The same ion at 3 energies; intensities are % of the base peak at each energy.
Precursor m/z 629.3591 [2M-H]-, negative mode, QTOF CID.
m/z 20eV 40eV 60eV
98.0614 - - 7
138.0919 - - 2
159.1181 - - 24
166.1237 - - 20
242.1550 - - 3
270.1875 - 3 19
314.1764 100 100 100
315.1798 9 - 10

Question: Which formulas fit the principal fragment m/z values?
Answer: 314.1764 C19H24NO3-; 270.1875 C18H24NO-; 166.1237 C10H16NO-; 159.1181 C12H15-
Question: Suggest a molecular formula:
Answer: C19H25NO3
Question: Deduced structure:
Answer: O=C(O)CC(c1ccccc1)C1CCN(C(=O)C2CCC2)CC1
